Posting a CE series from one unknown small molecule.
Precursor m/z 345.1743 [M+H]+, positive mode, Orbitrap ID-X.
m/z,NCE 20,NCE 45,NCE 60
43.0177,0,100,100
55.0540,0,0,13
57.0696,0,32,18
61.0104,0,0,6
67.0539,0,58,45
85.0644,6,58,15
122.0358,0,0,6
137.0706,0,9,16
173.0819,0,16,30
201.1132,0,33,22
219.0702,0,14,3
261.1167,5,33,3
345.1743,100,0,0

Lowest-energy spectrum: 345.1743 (C18H25N4OS+) on top. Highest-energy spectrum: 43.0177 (C2H3O+) on top.
{"fragments": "261.1167 C13H17N4S+; 219.0702 C10H11N4S+; 201.1132 C11H13N4+; 173.0819 C9H9N4+; 137.0706 C7H9N2O+; 85.0644 C5H9O+; 67.0539 C5H7+; 57.0696 C4H9+", "formula": "C18H24N4OS", "smiles": "C1CCC(Cn2c(-c3ccccc3)nnc2N2CCSC(C)C2)O1"}
